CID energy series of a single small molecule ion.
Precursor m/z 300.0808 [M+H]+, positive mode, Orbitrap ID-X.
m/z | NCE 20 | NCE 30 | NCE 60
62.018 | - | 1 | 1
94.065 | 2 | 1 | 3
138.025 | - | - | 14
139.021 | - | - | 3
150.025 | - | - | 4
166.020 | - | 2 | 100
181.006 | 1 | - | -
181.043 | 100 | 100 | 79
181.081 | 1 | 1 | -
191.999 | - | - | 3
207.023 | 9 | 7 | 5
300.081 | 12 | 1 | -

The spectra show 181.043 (C8H9N2OS+) as the strongest signal at low energy, with 166.020 (C7H6N2OS+) taking its place at high energy.
1. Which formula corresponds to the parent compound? C15H13N3O2S
2. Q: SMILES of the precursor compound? COc1ccc2nc(NC(=O)Nc3ccccc3)sc2c1
3. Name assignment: Frentizole
